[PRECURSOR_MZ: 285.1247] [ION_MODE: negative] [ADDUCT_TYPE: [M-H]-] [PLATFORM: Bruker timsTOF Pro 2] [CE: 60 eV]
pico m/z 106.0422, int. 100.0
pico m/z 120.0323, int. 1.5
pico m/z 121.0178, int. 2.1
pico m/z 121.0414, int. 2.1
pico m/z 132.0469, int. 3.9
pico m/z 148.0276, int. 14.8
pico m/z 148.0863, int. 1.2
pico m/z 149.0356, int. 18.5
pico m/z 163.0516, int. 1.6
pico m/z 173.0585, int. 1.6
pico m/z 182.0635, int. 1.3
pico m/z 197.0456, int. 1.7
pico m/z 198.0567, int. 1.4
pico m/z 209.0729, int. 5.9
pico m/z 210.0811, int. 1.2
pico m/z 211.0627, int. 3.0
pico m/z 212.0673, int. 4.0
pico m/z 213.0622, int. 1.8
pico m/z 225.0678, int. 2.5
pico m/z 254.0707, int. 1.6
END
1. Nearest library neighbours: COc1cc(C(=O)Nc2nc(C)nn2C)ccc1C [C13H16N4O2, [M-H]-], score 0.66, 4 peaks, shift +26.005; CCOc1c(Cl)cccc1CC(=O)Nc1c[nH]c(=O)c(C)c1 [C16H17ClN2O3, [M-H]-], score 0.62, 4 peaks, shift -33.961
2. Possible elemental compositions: C16H18N2O3 (+0.8 ppm), C8H22N4O5S (+3.1 ppm), C16H21ClF2 (+7.0 ppm); 31 CHNOPSFCl formulas within 10 ppm
3. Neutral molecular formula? C16H18N2O3
4. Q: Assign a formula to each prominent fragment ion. 209.0729 C13H9N2O-, 149.0356 C7H5N2O2-, 148.0276 C7H4N2O2-, 132.0469 C8H6NO-, 106.0422 C7H6O-
5. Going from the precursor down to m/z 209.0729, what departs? C3H8O2
6. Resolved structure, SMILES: COc1cc(C(=O)Nc2cn(C)c(=O)cc2C)ccc1C
